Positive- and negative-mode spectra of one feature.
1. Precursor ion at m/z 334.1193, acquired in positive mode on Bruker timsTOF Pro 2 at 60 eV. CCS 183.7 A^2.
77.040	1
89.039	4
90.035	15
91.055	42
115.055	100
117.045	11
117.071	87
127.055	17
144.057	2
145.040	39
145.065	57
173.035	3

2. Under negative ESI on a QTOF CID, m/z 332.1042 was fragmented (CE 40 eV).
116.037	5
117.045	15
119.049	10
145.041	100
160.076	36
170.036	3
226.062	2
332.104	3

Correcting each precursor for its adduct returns 333.1120 from 334.1193 as [M+H]+, 333.1115 from 332.1042 as [M-H]-.
What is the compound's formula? C19H15N3O3. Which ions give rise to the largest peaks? from the [M+H]+ precursor, 145.065 C10H9O+, 145.040 C8H5N2O+, 117.071 C9H9+, 115.055 C9H7+, 91.055 C7H7+. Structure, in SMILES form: CC(NC(=O)c1n[nH]c2ccccc2c1=O)c1cc2ccccc2o1.
